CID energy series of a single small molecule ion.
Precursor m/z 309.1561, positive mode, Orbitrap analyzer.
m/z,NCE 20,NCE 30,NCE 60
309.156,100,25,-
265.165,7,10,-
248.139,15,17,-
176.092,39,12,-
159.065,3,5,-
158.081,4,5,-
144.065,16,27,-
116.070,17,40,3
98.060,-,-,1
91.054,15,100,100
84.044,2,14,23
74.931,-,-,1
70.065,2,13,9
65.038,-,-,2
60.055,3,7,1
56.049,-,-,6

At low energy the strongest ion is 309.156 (C14H21N4O4+), but at high energy 91.054 (C7H7+) outgrows it.
Question: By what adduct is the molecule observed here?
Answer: [M+H]+
Question: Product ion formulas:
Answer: 248.139 C13H18N3O2+; 176.092 C7H14NO4+; 144.065 C6H10NO3+; 116.070 C5H10NO2+; 91.054 C7H7+; 84.044 C4H6NO+; 70.065 C4H8N+
Question: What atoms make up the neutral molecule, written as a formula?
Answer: C14H20N4O4
Question: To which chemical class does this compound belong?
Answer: Benzenoids > Benzene and substituted derivatives > Benzyloxycarbonyls
Question: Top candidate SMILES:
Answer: NC(N)=NCCCC(NC(=O)OCc1ccccc1)C(=O)O
